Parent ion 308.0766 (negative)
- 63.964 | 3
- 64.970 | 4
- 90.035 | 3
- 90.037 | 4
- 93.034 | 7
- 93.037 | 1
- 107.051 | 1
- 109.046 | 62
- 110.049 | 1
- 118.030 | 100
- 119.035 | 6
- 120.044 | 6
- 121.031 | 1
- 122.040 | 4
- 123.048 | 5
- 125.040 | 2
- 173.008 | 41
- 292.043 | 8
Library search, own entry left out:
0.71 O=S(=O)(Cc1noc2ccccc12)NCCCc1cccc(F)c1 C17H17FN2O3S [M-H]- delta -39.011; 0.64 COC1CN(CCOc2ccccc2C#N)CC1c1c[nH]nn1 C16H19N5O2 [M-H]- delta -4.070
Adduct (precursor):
[M-H]-
Which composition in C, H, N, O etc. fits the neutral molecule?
C15H16FNO3S
What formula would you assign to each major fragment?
292.043 C14H11FNO3S-; 173.008 C7H6FO2S-; 109.046 C7H6F-
Structural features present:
methoxy; sulfonamide; benzene ring; aryl fluoride
Propose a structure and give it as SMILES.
COc1ccc(CNS(=O)(=O)c2ccc(F)c(C)c2)cc1
Instrument:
Bruker timsTOF Pro 2
CE:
60 eV
Collision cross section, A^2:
173.4
